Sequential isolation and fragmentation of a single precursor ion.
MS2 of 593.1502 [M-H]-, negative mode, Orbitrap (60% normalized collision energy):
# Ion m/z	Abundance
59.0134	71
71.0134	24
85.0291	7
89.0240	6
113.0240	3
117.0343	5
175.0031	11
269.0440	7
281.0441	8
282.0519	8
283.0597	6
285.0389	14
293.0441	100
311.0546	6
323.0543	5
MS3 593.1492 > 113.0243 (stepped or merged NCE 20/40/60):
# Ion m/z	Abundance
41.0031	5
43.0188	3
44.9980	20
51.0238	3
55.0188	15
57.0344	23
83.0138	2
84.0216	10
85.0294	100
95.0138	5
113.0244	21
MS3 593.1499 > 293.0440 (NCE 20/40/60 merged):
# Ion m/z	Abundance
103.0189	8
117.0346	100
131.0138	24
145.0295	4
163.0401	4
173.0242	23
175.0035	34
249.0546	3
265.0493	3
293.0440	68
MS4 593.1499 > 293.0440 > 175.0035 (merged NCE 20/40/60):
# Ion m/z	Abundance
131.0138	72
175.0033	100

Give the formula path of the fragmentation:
C27H29O15- -(C22H24O12)-> C5H5O3-
C27H29O15- -(C10H20O10)-> C17H9O5- -(C8H6O)-> C9H3O4-
FORMULA	C27H30O15
CLASS	Flavonoid glycosides
NP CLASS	Shikimates and Phenylpropanoids / Flavonoids
SMILES	C(O)C1OC(c2c(O)cc(O)c3c(=O)cc(-c4ccc(O)cc4)oc23)C(OC2OC(CO)C(O)C(O)C2O)C(O)C1O
